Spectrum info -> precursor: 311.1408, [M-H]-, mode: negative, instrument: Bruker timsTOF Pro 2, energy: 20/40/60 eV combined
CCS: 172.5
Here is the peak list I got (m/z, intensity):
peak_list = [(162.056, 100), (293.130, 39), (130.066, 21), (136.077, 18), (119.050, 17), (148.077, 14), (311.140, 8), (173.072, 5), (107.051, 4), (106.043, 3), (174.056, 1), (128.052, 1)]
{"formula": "C18H20N2O3", "smiles": "c1ccc(O)cc1CCNC(=O)NC1c2ccccc2CC1O"}
